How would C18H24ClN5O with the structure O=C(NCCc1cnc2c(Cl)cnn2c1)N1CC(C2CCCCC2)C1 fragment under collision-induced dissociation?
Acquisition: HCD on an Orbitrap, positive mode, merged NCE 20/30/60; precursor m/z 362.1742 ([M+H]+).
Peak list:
tall: 362.1743 223.0382 140.1433 81.0697
medium: 197.0588 180.0322 123.1167 109.0646 83.0853 79.0540 67.0540 58.0650 55.0541
short: 167.0242 166.1228 135.0551 109.1009 95.0853 69.0696 56.0129
